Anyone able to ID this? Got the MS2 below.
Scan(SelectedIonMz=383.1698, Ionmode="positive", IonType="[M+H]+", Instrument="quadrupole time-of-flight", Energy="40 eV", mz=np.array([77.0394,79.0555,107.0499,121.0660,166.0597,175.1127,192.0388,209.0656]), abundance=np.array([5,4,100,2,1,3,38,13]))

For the [M+H]+ case the neutral comes to 383.1698 - 1.0073 = 382.1625 Da.
96 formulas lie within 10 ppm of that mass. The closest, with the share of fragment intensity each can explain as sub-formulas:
C13H19FN10O3 -0.1 ppm, 100%
C11H21F3N10S +0.5 ppm, 100%
C18H21F3N4O2 +2.3 ppm, 100%
C16H18N10O2 +2.9 ppm, 100%
C16H18N10O2 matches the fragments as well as C18H21F3N4O2; still, the formula is C18H21F3N4O2 (+2.3 ppm, RDBE 9).
Explained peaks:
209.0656 C6H8F3N4O+, loss of C12H14O
192.0388 C6H5F3N3O+, loss of C12H17NO
Suggested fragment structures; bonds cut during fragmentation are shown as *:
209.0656 *NC(=O)Nc1ccn(CC(F)(F)F)n1
192.0388 *C(=O)Nc1ccn(CC(F)(F)F)n1
Compound: C1CCCC1Oc1ccccc1CNC(=O)Nc1ccn(CC(F)(F)F)n1; Formula: C18H21F3N4O2
